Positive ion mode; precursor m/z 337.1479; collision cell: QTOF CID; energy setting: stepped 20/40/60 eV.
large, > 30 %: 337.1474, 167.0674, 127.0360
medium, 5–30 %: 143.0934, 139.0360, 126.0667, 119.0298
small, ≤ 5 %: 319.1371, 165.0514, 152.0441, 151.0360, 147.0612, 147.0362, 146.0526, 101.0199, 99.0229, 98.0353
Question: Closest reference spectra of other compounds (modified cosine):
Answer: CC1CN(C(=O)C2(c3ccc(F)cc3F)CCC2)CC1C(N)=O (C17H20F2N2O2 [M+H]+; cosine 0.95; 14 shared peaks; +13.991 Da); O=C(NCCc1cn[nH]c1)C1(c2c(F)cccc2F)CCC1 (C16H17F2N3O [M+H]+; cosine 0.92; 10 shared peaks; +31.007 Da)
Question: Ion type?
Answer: [M+H]+
Question: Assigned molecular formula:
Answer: C16H18F2N4O2
Question: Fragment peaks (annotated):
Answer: 167.0674 C10H9F2+; 152.0441 C6H6N3O2+; 143.0934 C5H11N4O+; 139.0360 C8H5F2+; 127.0360 C7H5F2+; 126.0667 C5H8N3O+
Question: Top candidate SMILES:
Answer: O=C(NCCCc1nc(=O)[nH][nH]1)C1(c2ccc(F)cc2F)CCC1
